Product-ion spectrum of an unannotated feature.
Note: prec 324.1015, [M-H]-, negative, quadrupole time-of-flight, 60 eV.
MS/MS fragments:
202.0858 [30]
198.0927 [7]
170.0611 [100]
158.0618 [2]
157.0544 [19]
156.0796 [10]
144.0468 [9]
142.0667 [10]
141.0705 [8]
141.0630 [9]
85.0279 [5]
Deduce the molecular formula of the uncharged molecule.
C16H20ClNO4
Compound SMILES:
C(=O)(NC(CC)C(=O)O)C1(c2ccccc2Cl)CCOCC1
